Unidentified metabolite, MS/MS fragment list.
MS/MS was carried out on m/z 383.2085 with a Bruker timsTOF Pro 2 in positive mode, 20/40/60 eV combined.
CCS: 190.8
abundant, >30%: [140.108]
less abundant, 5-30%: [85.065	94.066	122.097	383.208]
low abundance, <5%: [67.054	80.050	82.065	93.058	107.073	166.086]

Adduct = [M+H]+
Formula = C21H26N4O3
Smiles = C#CCN(CC1CCCO1)C(=O)NCCc1ccc(-c2nc(CC)no2)cc1
